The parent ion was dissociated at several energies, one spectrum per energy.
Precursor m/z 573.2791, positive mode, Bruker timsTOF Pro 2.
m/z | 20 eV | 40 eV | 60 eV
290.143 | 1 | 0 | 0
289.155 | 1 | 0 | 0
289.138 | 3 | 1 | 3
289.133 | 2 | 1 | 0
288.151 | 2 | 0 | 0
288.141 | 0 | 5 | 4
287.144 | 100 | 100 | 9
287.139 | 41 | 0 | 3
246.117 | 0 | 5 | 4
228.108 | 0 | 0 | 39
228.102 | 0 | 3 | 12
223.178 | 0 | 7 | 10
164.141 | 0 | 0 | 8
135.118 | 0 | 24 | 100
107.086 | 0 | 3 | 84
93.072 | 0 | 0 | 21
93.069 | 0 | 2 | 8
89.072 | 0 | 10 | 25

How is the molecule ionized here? [2M+H]+. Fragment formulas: 135.118 C10H15+, 107.086 C8H11+, 89.072 C3H9N2O+. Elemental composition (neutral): C13H22N2O3S. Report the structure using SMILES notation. CNC(=O)CN1C2CC3CCC2(CS1(=O)=O)C3(C)C.
